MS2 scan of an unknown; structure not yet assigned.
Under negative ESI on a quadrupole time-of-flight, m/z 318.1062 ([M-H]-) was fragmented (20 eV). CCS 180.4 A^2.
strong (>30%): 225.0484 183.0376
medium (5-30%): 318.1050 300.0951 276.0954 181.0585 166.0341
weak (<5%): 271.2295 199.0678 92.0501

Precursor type [M-H]-; M(neutral) = 318.1062 + 1.0073 = 319.1135 Da.
Accurate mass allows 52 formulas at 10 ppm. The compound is C16H15F2N3O2 (+0.8 ppm, 10 rings plus double bonds).
So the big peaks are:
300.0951 C16H12F2N3O-, loss of water (H2O)
276.0954 C14H12F2N3O-, loss of ketene (C2H2O)
225.0484 C10H7F2N2O2-, loss of C6H7N
183.0376 C8H5F2N2O-, loss of C8H9NO
181.0585 C9H7F2N2-, loss of C7H7NO2
Which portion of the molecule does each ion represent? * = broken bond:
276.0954 *Nc1cc(F)c(F)cc1NCC(=O)Nc1ccccc1
225.0484 *C(=O)CNc1cc(F)c(F)cc1NC(C)=O
183.0376 *Nc1cc(F)c(F)cc1NC(C)=O
Best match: 2-[(2-acetamido-4,5-difluorophenyl)amino]-N-phenylacetamide (C16H15F2N3O2), SMILES CC(=O)Nc1cc(F)c(F)cc1NCC(=O)Nc1ccccc1
